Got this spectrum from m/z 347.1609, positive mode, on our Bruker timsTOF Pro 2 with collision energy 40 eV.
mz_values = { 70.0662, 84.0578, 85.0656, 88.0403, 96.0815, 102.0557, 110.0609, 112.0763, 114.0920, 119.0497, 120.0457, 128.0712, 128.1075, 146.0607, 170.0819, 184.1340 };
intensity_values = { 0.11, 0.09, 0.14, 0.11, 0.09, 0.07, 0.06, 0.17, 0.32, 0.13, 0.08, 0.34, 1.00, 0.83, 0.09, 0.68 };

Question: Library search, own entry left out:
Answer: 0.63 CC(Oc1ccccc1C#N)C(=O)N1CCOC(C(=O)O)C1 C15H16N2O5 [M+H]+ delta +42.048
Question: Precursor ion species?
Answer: [M+H]+
Question: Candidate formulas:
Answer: C18H22N2O5 (+2.2 ppm), C11H25ClF2N6S (+5.3 ppm), C18H31ClS2 (-5.6 ppm), C8H21ClF2N10O (-5.8 ppm), C18H25ClF2O2 (+7.2 ppm); 67 CHNOPSFCl formulas within 10 ppm
Question: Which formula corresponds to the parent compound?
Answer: C18H22N2O5
Question: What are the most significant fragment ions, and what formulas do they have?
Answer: 184.1340 C10H18NO2+; 146.0607 C9H8NO+; 128.1075 C7H14NO+; 128.0712 C6H10NO2+; 114.0920 C6H12NO+
Question: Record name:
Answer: 3-[2-(2-cyanophenoxy)-N-[(oxolan-2-yl)methyl]propanamido]propanoic acid
Question: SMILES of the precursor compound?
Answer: CC(Oc1ccccc1C#N)C(=O)N(CCC(=O)O)CC1CCCO1
